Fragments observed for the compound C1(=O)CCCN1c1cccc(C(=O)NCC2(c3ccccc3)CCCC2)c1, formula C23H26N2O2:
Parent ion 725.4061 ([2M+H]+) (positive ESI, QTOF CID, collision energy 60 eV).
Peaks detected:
91.0541 6 C7H7+
159.1166 3 C12H15+
188.0711 100 C11H10NO2+
205.0972 16 C11H13N2O2+
363.2062 23 C23H27N2O2+
Collision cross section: 273.8
